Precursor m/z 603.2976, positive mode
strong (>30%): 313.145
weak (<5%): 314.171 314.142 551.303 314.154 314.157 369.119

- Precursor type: [2M+Na]+
- Neutral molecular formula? C15H19FN4O
- Which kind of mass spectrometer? Bruker timsTOF Pro 2
- Which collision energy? 20 eV
- CCS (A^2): 236.8
